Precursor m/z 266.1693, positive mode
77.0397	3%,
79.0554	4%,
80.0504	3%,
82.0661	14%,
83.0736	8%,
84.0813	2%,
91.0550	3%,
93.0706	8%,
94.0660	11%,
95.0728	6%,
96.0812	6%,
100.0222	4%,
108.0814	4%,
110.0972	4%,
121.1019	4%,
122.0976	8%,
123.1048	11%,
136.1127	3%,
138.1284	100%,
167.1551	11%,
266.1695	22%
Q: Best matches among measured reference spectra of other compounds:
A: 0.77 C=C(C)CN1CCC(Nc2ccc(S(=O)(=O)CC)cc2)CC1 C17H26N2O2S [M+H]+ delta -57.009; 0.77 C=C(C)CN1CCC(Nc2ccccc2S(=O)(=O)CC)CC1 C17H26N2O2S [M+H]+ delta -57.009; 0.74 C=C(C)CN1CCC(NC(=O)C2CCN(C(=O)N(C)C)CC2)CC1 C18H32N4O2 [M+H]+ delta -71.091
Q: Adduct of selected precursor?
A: [M+H]+
Q: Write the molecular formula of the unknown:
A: C14H23N3S
Q: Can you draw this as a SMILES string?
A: Cc1csc(CNC2C3CCCNC3C2(C)C)n1
Q: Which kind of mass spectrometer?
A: Bruker timsTOF Pro 2
Q: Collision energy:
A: stepped 20/40/60 eV
Q: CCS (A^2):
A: 162.1
